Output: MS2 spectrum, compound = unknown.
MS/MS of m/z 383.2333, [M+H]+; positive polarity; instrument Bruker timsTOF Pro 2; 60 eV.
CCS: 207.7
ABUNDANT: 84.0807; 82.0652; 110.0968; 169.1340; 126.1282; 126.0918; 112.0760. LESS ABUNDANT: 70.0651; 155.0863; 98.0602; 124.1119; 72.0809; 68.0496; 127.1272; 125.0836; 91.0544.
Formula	C23H30N2O3
Smiles	Cc1ccc(Oc2ccc(OCC(=O)NC3CCN(C(C)C)CC3)cc2)cc1
